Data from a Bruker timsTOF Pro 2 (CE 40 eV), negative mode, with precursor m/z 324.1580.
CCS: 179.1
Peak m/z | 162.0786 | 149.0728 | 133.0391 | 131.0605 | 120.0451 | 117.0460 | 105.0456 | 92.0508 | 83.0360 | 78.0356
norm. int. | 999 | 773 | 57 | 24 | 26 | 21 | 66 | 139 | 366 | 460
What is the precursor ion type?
[M-H]-
Formulas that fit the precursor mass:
C16H19N7O (+0.5 ppm), C14H24N5O2P (-4.6 ppm), C13H23N7OS (-9.9 ppm); 30 CHNOPSFCl formulas within 10 ppm
Best-fit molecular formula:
C16H19N7O
Assigned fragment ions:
162.0786 C7H8N5-, 149.0728 C8H9N2O-, 105.0456 C6H5N2-, 92.0508 C6H6N-, 78.0356 C5H4N-
Compound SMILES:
Cc1nc2ncnn2c(NCCC(=O)NCc2ccncc2)c1C
